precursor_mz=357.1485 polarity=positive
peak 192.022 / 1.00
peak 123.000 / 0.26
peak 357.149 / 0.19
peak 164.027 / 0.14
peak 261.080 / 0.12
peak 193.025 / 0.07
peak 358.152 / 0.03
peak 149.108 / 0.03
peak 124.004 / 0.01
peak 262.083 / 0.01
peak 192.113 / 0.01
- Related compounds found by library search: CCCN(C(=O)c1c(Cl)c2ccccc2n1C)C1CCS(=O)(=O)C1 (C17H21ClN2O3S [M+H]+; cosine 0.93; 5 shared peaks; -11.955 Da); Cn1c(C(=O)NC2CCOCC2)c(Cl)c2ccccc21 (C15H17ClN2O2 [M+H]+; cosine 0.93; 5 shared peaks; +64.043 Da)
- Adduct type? [M+H]+
- Predicted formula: C19H21ClN4O
- MS2 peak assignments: 261.080 C14H14ClN2O+; 192.022 C10H7ClNO+; 164.027 C9H7ClN+
- Title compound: 3-chloro-2-[2-(3,5-dimethyl-1H-pyrazol-4-yl)pyrrolidine-1-carbonyl]-1-methyl-1H-indole
- Inferred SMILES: Cc1n[nH]c(C)c1C1CCCN1C(=O)c1c(Cl)c2ccccc2n1C
- Which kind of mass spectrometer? Bruker timsTOF Pro 2
- Collision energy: 20/40/60 eV combined
- Collision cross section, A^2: 186.7
